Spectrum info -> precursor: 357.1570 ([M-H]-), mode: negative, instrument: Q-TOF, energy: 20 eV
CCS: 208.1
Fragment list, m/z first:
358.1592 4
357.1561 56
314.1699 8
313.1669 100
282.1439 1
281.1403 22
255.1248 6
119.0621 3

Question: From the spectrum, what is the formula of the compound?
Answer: C18H22N4O4
Question: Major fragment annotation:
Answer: 313.1669 C17H21N4O2-, 281.1403 C16H17N4O-, 255.1248 C14H15N4O-, 119.0621 C7H7N2-
Question: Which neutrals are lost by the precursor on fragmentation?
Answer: CO2 (carbon dioxide) to 313.1669
Question: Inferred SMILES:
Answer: COCCn1cc2c(n1)C(NC(=O)c1ccc(C(=O)O)c(C)n1)CCC2
